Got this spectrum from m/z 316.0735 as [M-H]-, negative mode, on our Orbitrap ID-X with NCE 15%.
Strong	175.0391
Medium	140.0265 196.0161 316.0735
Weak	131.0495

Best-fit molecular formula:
C17H16ClNO3
Which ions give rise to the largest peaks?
196.0161 C9H7ClNO2-
Lost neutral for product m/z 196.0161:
C8H8O
So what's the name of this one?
2-(3-chloro-2-methylanilino)-4-oxo-4-phenylbutanoic acid
Candidate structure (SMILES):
c1(C)c(Cl)cccc1NC(CC(=O)c1ccccc1)C(=O)O
